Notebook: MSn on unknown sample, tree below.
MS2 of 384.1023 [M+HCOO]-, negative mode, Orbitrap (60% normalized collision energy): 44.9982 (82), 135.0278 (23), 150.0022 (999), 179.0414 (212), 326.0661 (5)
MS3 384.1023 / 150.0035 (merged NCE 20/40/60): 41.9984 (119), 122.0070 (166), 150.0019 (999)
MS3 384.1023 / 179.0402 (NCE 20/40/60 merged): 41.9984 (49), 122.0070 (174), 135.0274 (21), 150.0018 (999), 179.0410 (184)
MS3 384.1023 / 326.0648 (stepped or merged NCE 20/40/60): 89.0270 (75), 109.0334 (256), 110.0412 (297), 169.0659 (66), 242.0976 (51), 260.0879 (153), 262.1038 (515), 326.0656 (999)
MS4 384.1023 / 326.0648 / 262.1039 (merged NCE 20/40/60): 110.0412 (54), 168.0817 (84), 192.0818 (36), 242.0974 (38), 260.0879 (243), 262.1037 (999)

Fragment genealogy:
C19H18N3O4S-, minus C10H9N2O3 gives C9H9NOS-
Predicted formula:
C18H17N3O2S
Please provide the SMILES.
CCC(=O)Nc1ccc(SCc2nnc(-c3ccccc3)o2)cc1
Can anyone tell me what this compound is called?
N-(4-{[(5-PHENYL-1,3,4-OXADIAZOL-2-YL)METHYL]SULFANYL}PHENYL)PROPANAMIDE
